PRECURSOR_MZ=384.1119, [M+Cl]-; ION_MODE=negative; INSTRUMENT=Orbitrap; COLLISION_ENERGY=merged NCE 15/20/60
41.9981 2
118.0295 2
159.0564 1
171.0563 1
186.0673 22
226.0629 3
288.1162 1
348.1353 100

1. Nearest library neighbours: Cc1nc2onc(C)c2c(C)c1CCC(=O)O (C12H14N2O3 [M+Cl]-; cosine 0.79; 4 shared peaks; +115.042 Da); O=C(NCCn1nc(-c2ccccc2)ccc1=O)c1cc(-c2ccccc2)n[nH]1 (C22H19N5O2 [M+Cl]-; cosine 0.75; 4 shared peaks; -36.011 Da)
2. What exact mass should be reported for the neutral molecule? 349.1426
3. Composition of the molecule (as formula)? C20H19N3O3
4. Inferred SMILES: COc1ccccc1CCC(=O)Nc1cnc(-c2cccc(O)c2)nc1
